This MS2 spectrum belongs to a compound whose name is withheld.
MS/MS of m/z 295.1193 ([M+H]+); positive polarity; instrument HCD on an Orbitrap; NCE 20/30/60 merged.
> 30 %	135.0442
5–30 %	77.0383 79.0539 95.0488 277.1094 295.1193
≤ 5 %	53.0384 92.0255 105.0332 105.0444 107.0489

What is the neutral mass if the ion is [M+H]+? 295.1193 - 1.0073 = 294.1120 Da.
Entry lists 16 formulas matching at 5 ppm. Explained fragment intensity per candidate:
C16H14N4O2 +1.2 ppm, 100%
C13H15FN4O3 -2.7 ppm, 100%
C14H19N2O3P -4.4 ppm, 100%
Coverage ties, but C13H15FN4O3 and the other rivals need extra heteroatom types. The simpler C16H14N4O2 is right (+1.2 ppm; RDBE 12).
Reading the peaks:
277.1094 C16H13N4O+, loss of water (H2O)
135.0442 C8H7O2+, loss of C8H8N4; methylenedioxybenzyl or methoxybenzoyl
95.0488 C6H7O+, loss of C10H8N4O
92.0255 C6H4O+, loss of C10H11N4O
79.0539 C6H7+, loss of C10H8N4O2
77.0383 C6H5+, loss of C10H10N4O2; phenyl
Suggested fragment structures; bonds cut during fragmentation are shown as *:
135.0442 *C(=O)c1ccccc1OC
95.0488 *Oc1ccccc1*
92.0255 *Oc1ccccc1*
79.0539 *c1ccccc1*
Result: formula C16H14N4O2, SMILES c1(-c2ccccn2)[nH]ncc1NC(=O)c1ccccc1OC
Some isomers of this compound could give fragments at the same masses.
